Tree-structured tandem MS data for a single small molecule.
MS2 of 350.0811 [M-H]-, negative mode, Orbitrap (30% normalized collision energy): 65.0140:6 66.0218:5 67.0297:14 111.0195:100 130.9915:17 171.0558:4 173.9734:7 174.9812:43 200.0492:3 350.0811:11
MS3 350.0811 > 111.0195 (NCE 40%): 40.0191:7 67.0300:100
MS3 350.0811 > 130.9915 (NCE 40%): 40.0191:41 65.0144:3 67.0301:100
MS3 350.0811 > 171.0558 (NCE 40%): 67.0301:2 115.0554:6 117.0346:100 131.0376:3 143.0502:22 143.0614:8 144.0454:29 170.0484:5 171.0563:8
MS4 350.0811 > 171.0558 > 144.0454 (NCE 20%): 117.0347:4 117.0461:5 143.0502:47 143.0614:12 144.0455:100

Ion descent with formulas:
C15H16N3O5S- -(C11H13NO3S)-> C4H3N2O2-
C15H16N3O5S- -(C12H13NO3)-> C3H3N2O2S-
Formula:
C15H17N3O5S
Molecular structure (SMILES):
COc1ccccc1CN(C1CC1)S(=O)(=O)c1[nH]ncc1C(=O)O
